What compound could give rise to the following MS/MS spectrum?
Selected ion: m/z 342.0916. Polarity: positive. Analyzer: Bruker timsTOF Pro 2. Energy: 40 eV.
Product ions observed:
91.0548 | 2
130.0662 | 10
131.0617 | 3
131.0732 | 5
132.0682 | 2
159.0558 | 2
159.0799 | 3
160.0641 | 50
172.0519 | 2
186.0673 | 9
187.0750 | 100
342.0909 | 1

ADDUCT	[M+H]+
PRECURSOR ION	C17H16N3O3S+
FRAGMENTS	186.0673 C10H8N3O+
FORMULA	C17H15N3O3S
RDBE	12
GROUPS	aniline nitrogen; sulfonamide; benzene ring
SMILES	N(c1cccc(-c2ccc(=O)[nH]n2)c1)S(=O)(=O)c1ccc(C)cc1
NAME	4-methyl-N-[3-(6-oxo-1,6-dihydropyridazin-3-yl)phenyl]benzene-1-sulfonamide
